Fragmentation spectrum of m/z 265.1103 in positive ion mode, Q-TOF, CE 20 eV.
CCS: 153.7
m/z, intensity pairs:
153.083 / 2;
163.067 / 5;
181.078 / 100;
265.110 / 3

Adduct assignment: [M+H]+. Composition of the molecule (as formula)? C12H13FN4O2. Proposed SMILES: Cc1noc(C2CC(O)CN2c2ncccc2F)n1.
